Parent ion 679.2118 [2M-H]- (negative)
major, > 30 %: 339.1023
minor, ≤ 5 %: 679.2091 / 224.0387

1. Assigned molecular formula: C15H20N2O5S
2. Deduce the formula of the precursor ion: C30H39N4O10S2-
3. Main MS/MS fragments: 339.1023 C15H19N2O5S-
4. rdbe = 7
5. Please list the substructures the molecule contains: carboxylic acid, lactam, sulfonamide, benzene ring
6. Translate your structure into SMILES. N1C(=O)CCCc2cc(S(=O)(=O)N(CCC)CC(=O)O)ccc21
7. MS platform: Bruker timsTOF Pro 2
8. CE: 20 eV
9. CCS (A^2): 243.3
